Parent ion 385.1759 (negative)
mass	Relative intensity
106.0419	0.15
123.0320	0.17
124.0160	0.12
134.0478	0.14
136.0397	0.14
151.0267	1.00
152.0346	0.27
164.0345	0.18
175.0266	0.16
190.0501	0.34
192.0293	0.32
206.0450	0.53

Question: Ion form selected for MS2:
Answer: [M-H]-
Question: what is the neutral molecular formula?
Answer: C21H26N2O5
Question: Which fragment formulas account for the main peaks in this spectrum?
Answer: 206.0450 C10H8NO4-; 192.0293 C9H6NO4-; 190.0501 C10H8NO3-; 152.0346 C7H6NO3-; 151.0267 C7H5NO3-
Question: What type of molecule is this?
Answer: Benzoxazines / Benzoxazinones
Question: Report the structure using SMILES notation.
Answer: COc1ccc(CC(C)(C)NCC(O)c2cc(O)cc3c2OCC(=O)N3)cc1
Question: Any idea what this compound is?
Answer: Olodaterol
Question: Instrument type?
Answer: Orbitrap ID-X
Question: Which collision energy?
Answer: 60% (normalized)
